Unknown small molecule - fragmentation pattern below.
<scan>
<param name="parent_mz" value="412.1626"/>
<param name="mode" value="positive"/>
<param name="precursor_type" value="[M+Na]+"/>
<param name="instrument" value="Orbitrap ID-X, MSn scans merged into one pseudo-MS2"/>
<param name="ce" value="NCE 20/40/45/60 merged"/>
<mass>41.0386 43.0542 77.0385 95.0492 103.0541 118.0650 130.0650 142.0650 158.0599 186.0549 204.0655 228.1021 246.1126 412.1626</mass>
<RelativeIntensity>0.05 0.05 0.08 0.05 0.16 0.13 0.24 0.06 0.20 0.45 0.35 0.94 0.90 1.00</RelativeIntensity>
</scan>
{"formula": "C23H23N3O3", "smiles": "CCCn1cc(-c2nc(-c3ccccc3OCC)no2)c(=O)c2cc(C)ccc21"}
